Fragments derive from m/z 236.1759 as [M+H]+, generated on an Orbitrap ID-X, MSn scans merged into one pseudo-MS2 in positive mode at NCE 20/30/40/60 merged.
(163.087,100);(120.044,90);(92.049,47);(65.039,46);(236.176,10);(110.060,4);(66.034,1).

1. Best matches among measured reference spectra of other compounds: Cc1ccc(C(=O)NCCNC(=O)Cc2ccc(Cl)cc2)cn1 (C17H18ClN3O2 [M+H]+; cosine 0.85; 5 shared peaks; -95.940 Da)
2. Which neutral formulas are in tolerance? C13H21N3O (+0.7 ppm), C10H22FN3O2 (-4.2 ppm)
3. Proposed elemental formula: C13H21N3O
4. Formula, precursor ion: C13H22N3O+
5. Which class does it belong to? Benzoic acids and derivatives
6. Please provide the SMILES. CCN(CC)CCNC(=O)c1ccc(N)cc1
7. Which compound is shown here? Procainamide
